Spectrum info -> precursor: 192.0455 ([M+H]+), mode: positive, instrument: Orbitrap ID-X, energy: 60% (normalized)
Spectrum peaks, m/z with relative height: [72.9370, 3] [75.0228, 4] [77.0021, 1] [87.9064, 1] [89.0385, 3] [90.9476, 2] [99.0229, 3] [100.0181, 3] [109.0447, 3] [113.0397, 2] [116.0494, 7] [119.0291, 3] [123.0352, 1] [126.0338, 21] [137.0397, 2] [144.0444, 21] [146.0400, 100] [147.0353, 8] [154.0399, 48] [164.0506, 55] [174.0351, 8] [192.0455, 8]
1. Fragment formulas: 174.0351 C10H5FNO+, 164.0506 C9H7FNO+, 146.0400 C9H5FN+, 144.0444 C9H6NO+, 126.0338 C9H4N+
2. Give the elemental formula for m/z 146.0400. C9H5FN+
3. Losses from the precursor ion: H2O (water) to 174.0351, CO (carbon monoxide) to 164.0506, CH2O2 (formic acid (or H2O + CO)) to 146.0400
4. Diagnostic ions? 109.0447 = fluorobenzyl
5. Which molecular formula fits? C10H6FNO2
6. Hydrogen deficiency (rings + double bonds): 8
7. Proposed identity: 6-Fluoroquinoline-8-carboxylic acid
8. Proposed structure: O=C(O)c1cc(F)cc2cccnc12
